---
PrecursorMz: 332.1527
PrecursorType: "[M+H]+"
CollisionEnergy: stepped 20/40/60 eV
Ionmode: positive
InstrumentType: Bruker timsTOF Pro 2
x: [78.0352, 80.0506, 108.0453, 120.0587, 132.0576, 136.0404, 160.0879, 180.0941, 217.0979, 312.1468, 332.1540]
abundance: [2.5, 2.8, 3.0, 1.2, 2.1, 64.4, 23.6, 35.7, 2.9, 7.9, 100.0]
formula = C16H18FN5O2
fragments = 312.1468 C16H18N5O2+; 180.0941 C9H11FN3+; 136.0404 C7H6NO2+
smiles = n1(C)cccc(C(=O)NCC2CC(F)CN2c2cccnn2)c1=O
